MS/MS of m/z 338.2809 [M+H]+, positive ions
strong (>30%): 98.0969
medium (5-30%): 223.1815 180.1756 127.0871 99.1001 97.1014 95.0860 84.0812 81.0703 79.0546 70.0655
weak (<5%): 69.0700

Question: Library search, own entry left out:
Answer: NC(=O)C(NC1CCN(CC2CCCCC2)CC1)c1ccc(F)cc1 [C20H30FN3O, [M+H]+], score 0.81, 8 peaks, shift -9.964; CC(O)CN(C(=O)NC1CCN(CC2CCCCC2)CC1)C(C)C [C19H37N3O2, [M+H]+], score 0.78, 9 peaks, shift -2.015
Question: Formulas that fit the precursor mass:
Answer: C16H36FN3O3 (-1.3 ppm), C19H35N3O2 (+2.1 ppm), C14H36ClN7 (+4.6 ppm), C12H32FN9O (+6.6 ppm), C17H34F3N3 (+9.3 ppm); 8 CHNOPSFCl formulas within 10 ppm
Question: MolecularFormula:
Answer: C19H35N3O2
Question: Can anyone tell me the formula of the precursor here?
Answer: C19H36N3O2+
Question: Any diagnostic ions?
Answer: 84.0812 = tetrahydropyridinium (piperidine type)
Question: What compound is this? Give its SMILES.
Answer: O=C(NC1CCN(CC2CCCCC2)CC1)NC1(CO)CCCC1
Question: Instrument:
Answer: Bruker timsTOF Pro 2
Question: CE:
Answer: 60 eV
Question: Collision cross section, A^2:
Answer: 188.2
